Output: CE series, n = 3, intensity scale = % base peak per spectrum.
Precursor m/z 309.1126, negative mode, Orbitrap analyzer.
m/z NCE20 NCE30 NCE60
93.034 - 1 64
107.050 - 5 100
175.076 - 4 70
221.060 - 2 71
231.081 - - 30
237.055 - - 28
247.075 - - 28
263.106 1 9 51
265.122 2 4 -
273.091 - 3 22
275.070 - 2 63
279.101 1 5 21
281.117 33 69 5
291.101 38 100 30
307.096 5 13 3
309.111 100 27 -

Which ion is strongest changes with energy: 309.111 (C19H17O4-) at the low end, 107.050 (C7H7O-) at the high end.
Adduct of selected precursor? [M-H]-. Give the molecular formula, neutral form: C19H18O4. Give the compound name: 1,7,8-trihydroxy-3-methyl-2,3,4,7-tetrahydro-1H-benzo[a]anthracen-12-one. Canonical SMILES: CC1Cc2ccc3c(c2C(O)C1)C(=O)c1cccc(O)c1C3O.
